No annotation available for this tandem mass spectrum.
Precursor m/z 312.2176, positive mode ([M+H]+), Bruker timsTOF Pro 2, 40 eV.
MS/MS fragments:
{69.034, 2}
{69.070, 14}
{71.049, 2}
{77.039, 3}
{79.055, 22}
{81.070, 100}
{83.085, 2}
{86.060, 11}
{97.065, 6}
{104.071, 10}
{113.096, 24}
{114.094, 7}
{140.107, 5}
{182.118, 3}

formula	C17H29NO4
smiles	COC1CCCC(OC(=O)CC(C)NC(=O)C2CCCC2)C1
name	3-methoxycyclohexyl 3-(cyclopentylformamido)butanoate
